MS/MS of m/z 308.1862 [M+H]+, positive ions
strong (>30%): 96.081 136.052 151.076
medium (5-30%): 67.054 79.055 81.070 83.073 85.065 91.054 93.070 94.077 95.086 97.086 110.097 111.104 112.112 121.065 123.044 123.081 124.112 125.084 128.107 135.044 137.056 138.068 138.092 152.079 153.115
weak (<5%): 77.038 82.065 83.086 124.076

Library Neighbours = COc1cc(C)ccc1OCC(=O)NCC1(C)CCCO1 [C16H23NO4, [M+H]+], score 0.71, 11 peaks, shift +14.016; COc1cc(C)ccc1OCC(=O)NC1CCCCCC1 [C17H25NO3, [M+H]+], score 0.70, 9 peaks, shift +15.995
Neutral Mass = 307.1784
Candidate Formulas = C17H25NO4 (+1.8 ppm), C15H22FN5O (-6.2 ppm), C17H26ClN3 (-8.5 ppm), C14H29NO4S (-9.1 ppm); 16 CHNOPSFCl formulas within 10 ppm
Formula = C17H25NO4
Precursor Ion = C17H26NO4+
Rdbe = 6
Smiles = c1cc(OCC(=O)N2CCCC(C)(O)CC2)c(OC)cc1C
Name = 1-(4-hydroxy-4-methylazepan-1-yl)-2-(2-methoxy-4-methylphenoxy)ethan-1-one
Instrument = Bruker timsTOF Pro 2
Collision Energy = 40 eV
Ccs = 173.4
